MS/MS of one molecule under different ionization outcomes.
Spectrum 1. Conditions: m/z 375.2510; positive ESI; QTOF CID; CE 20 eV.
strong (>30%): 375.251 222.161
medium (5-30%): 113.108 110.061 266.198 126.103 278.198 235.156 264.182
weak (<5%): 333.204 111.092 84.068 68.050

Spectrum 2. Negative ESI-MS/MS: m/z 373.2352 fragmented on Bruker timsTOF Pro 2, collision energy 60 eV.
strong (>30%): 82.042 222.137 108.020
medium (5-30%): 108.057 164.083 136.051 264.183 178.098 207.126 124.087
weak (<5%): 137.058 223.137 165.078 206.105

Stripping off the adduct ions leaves 374.2437 from 375.2510 as [M+H]+, 374.2425 from 373.2352 as [M-H]-.
1. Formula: C19H30N6O2
2. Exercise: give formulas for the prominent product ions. from the [M+H]+ precursor, 266.198 C13H24N5O+, 222.161 C12H20N3O+, 126.103 C6H12N3+, 113.108 C6H13N2+, 110.061 C6H8NO+
3. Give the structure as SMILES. Cc1noc(C)c1CN1CCN(C(C)C(=O)Nc2ccnn2C(C)C)CC1
